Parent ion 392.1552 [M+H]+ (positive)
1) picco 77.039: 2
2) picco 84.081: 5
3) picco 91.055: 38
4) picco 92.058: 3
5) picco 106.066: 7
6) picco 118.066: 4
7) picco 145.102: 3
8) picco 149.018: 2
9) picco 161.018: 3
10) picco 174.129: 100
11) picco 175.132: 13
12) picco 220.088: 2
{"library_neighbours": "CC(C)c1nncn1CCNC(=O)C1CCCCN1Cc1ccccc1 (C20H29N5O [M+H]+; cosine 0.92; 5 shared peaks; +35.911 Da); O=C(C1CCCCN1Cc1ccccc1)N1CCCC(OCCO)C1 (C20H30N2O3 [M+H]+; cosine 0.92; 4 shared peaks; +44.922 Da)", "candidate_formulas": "C19H26N3O2PS (-1.1 ppm), C21H27ClNO2P (+2.9 ppm), C21H21N5OS (+3.2 ppm), C16H29Cl2F2NO3 (-3.4 ppm); 111 CHNOPSFCl formulas within 10 ppm", "formula": "C21H21N5OS", "precursor_ion": "C21H22N5OS+", "fragments": "174.129 C12H16N+; 118.066 C8H8N+; 106.066 C7H8N+; 91.055 C7H7+; 84.081 C5H10N+", "smiles": "O=C(C(Sc1nnc2[nH]c3ccccc3n12)c1ccccc1)N1CCCCC1", "instrument": "Bruker timsTOF Pro 2", "collision_energy": "60 eV", "ccs": "188.8"}
